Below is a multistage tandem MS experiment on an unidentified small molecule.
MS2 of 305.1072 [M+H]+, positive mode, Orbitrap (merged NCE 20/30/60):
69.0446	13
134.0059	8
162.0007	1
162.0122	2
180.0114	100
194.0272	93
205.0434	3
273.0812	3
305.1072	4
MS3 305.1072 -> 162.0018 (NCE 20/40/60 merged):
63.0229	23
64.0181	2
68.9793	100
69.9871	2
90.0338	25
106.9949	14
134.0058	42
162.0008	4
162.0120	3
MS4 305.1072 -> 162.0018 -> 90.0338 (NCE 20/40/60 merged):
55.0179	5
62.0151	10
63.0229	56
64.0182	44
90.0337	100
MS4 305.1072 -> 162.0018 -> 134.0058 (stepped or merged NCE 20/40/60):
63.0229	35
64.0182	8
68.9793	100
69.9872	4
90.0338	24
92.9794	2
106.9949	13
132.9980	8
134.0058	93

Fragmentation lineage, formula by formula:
C14H17N4O2S+ -(C6H13N3O)-> C8H4NOS+ -(CO)-> C7H4NS+
Q: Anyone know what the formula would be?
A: C14H16N4O2S
Q: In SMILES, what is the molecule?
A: C(Cn1ccnc1)NCc1cc2cc(C(=O)OC)[nH]c2s1
